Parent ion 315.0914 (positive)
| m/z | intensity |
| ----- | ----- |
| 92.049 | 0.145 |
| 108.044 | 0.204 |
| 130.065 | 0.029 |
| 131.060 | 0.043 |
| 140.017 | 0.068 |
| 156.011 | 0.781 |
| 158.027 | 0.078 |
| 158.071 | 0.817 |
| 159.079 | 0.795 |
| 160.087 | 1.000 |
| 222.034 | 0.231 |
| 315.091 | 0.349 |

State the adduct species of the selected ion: [M+H]+. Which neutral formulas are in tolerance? C15H11F5N2 (-0.4 ppm), C23H10N2 (-0.9 ppm), C15H14N4O2S (+1.2 ppm); 28 CHNOPSFCl formulas within 5 ppm. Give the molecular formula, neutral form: C15H14N4O2S. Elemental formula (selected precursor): C15H15N4O2S+. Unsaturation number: 11. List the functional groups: aniline nitrogen; sulfonamide; benzene ring; pyrazole. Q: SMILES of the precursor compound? Nc1ccc(S(=O)(=O)Nc2ccnn2-c2ccccc2)cc1. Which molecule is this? sulfaphenazole. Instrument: Orbitrap ID-X. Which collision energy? 30% (normalized).
